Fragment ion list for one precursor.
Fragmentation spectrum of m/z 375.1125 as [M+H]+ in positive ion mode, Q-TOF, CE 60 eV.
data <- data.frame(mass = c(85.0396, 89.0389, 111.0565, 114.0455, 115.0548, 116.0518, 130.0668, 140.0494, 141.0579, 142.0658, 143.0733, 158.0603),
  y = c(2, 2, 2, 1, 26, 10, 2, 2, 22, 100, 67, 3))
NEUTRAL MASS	374.1049
FORMULA	C17H18N4O4S
SMILES	Cc1nnc(C2CN(S(=O)(=O)c3ccc(C)c4ncccc34)CCO2)o1
NAME	8-methyl-5-{[2-(5-methyl-1,3,4-oxadiazol-2-yl)morpholin-4-yl]sulfonyl}quinoline
